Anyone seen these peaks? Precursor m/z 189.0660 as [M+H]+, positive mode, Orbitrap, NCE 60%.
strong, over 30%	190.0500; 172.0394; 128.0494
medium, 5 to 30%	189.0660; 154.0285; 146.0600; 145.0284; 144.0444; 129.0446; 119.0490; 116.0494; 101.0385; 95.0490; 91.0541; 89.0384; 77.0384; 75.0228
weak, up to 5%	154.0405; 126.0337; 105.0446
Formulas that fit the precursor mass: C10H8N2O2 (+0.8 ppm), C7H12ClF3 (+4.0 ppm), C5H11F3N2S (-4.2 ppm). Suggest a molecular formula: C10H8N2O2. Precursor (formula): C10H9N2O2+. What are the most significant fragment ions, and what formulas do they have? 172.0394 C10H6NO2+, 154.0285 C10H4NO+, 128.0494 C9H6N+. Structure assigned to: 1-aminoisoquinoline-6-carboxylic acid. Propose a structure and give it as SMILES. Nc1nccc2cc(C(=O)O)ccc12.
